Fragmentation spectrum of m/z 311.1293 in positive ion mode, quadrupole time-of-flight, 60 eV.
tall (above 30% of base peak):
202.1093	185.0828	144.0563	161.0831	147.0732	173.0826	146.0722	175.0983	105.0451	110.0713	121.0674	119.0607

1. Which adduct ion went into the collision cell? [M+H]+
2. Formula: C12H18N6O2S
3. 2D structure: Cc1cc(C)n(-c2cncc(NCCNS(C)(=O)=O)n2)n1
